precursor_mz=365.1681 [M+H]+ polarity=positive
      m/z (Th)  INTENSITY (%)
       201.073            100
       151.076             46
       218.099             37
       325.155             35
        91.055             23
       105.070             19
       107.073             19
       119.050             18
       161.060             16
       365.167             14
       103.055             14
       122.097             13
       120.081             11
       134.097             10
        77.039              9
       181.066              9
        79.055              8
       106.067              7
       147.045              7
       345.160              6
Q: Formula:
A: C19H22F2N2O3
Q: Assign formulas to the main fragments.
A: 325.155 C19H21N2O3+; 218.099 C10H14F2NO2+; 201.073 C10H11F2O2+
Q: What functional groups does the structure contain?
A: methoxy, urea, benzene ring
Q: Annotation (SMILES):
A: COc1cc(CCNC(=O)Nc2ccc(C)cc2C)ccc1OC(F)F
Q: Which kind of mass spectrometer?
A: Bruker timsTOF Pro 2
Q: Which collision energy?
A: 20/40/60 eV combined
Q: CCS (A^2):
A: 183.4
